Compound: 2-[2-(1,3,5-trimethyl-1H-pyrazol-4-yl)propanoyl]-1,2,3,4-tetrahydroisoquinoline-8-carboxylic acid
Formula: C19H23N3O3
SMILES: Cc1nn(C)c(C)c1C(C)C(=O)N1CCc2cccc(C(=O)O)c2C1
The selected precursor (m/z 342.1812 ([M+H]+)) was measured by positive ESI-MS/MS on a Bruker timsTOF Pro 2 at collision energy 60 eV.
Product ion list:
80.0504 6
81.0579 6
82.0663 21
94.0661 3
96.0816 6
109.0768 5
111.0923 2
121.0780 5
122.0847 8
123.0924 9
137.1083 100
160.0766 4
Ion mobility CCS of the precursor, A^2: 179.2
